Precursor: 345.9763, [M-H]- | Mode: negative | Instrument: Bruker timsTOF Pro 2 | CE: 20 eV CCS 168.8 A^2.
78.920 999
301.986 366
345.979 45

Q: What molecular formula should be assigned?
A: C12H14BrNO4S
Q: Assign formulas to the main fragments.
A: 301.986 C11H13BrNO2S-, 78.920 Br-
Q: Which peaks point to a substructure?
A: 78.920 = bromide
Q: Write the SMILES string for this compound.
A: C=C(C)CNS(=O)(=O)c1cc(Br)c(C)c(C(=O)O)c1
